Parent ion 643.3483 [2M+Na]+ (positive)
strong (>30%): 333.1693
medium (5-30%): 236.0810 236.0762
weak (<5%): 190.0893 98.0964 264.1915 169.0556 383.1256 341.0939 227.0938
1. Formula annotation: C18H22N4O
2. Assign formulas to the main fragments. 333.1693 C18H22N4NaO+, 236.0810 C14H10N3O+
3. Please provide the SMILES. CC(NC(=O)N1CC2CCC1C2)c1cccc(-n2cccn2)c1
4. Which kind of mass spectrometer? Bruker timsTOF Pro 2
5. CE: 60 eV
6. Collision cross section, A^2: 245.4
